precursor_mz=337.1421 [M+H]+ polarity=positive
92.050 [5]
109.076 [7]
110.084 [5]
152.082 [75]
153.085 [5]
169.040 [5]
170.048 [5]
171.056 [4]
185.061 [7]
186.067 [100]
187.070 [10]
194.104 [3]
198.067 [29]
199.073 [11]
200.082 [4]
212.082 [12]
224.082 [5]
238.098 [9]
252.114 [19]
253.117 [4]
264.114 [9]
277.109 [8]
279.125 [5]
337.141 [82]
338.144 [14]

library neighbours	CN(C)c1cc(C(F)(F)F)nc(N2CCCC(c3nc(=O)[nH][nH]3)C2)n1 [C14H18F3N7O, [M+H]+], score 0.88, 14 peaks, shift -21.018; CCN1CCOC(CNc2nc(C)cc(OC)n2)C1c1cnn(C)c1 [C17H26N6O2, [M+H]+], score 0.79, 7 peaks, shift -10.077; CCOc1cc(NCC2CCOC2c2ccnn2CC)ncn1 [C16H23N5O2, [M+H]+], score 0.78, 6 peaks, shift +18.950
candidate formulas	C17H16N6O2 (+4.0 ppm), C11H24ClF3N4S (-4.2 ppm), C13H24ClF3O4 (+9.8 ppm); 62 CHNOPSFCl formulas within 10 ppm
formula	C17H16N6O2
fragments	252.114 C15H14N3O+; 212.082 C12H10N3O+; 198.067 C11H8N3O+; 186.067 C10H8N3O+; 152.082 C7H10N3O+
smiles	O=c1nc(C2CCCN(c3ncnc4c3oc3ccccc34)C2)[nH][nH]1
instrument	Bruker timsTOF Pro 2
collision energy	40 eV
